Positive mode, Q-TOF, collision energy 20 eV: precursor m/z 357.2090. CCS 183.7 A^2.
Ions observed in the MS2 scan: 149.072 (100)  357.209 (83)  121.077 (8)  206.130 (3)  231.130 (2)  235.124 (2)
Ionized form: [M+H]+. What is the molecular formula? C20H25FN4O. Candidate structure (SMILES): Cn1ncc(C(=O)N2CCCN(Cc3ccc(F)cc3)CC2)c1C1CC1.
